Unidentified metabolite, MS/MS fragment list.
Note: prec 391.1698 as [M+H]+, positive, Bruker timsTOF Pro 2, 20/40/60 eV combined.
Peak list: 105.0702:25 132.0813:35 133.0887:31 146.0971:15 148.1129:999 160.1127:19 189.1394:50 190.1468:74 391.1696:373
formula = C20H26N2O4S
smiles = O=S(=O)(c1cc(OC)ccc1OC)N1CCN(c2c(C)cccc2C)CC1
